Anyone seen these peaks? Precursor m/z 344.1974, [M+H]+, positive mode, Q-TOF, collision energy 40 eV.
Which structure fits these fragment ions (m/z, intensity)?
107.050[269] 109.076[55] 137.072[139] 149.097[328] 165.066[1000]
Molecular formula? C19H25N3O3
Elucidated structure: Cc1ccn(C)c(=O)c1NC(=O)N(C)Cc1cccc(OC(C)C)c1
